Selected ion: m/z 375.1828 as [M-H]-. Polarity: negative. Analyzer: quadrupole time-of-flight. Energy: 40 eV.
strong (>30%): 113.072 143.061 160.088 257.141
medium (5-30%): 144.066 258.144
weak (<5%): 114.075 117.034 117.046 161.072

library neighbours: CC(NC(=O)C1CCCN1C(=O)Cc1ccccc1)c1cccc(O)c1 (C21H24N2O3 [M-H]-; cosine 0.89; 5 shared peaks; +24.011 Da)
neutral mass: 376.1899
formula: C22H24N4O2
rdbe: 13
smiles: c1ccccc1CC(=O)N1CCCC1C(=O)NC(C)c1nc2ccccc2[nH]1
name: N-[1-(1H-1,3-benzodiazol-2-yl)ethyl]-1-(2-phenylacetyl)pyrrolidine-2-carboxamide
